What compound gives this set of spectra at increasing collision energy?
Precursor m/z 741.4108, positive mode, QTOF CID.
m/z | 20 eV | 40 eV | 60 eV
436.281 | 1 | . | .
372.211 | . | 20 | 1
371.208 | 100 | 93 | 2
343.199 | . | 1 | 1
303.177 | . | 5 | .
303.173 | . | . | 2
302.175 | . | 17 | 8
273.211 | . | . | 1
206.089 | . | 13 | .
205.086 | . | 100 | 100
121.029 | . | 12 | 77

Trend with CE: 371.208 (C20H27N4O3+) dominant early, 205.086 (C12H13O3+) dominant late.
Precursor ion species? [2M+H]+. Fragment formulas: 371.208 C20H27N4O3+; 302.175 C18H24NO3+; 205.086 C12H13O3+; 121.029 C7H5O2+. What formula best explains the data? C20H26N4O3. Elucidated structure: O=C(c1ccc(OC2CCOCC2)cc1)N1CCCC(Cn2ccnn2)C1.
